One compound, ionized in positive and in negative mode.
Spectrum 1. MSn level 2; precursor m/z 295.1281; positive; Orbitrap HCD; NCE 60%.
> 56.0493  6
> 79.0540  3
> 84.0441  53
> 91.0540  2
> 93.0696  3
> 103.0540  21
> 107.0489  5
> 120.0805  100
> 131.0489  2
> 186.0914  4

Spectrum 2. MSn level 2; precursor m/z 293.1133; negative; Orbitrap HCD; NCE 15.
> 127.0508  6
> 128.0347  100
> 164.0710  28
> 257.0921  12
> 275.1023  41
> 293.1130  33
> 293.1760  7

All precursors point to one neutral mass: 294.1208 from 295.1281 as [M+H]+; 294.1206 from 293.1133 as [M-H]-.
Formula: C14H18N2O5
Fragments: from the [M+H]+ precursor, 186.0914 C12H12NO+, 120.0805 C8H10N+, 103.0540 C8H7+, 84.0441 C4H6NO+, 56.0493 C3H6N+
Np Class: Amino acids and Peptides / Small peptides
Smiles: O=C(O)C(N)CCC(=O)NC(Cc1ccccc1)C(=O)O
Name: H-gamma-glu-phe-oh
Main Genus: Allium
